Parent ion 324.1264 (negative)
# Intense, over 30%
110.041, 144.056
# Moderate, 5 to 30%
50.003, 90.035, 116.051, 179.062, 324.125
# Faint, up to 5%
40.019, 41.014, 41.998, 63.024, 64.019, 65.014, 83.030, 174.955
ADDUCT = [M-H]-
FORMULA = C17H16FN5O
SMILES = O=C(NCCn1ccc(-c2ccccn2)n1)Nc1ccc(F)cc1
INSTRUMENT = Orbitrap ID-X, MSn scans merged into one pseudo-MS2
COLLISION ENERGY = NCE 15/20/40/60 merged
